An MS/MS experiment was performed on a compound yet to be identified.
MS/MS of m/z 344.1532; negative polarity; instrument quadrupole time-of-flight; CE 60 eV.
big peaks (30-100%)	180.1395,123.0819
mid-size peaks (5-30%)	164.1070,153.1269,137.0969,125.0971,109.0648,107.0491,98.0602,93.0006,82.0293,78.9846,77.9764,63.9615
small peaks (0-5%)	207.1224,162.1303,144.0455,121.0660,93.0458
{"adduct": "[M-H]-", "neutral_mass": "345.1610", "precursor_ion": "C16H26NO5S-", "fragments": "180.1395 C11H18NO-, 137.0969 C9H13O-, 123.0819 C8H11O-, 82.0293 C4H4NO-, 78.9846 CH3O2S-", "formula": "C16H27NO5S", "smiles": "C1CCCC1(CC(=O)O)CC(=O)N(C(C)CS(C)(=O)=O)C1CC1"}
